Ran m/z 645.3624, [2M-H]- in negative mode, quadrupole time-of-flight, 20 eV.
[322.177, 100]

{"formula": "C16H25N3O4", "fragments": "322.177 C16H24N3O4-"}
